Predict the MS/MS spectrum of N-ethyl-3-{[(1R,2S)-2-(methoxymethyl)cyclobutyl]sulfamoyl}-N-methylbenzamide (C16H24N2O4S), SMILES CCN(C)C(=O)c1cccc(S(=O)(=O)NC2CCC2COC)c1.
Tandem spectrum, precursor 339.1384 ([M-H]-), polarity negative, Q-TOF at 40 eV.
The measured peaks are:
strong (>30%): 162.093 226.054
medium (5-30%): 176.107 178.087 241.066 267.081 307.112
weak (<5%): 134.062 160.076 177.104 203.083 203.118 216.141 217.045 243.151
